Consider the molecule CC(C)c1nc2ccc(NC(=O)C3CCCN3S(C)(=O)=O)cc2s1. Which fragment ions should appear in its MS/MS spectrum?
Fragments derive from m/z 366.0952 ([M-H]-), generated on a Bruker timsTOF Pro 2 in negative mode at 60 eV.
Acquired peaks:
**Abundant (above 30% of base peak)** 176.040 [C6H10NO3S-] 191.065 [C10H11N2S-]
**Less abundant (5-30%)** 192.052 288.115 [C15H18N3OS-]
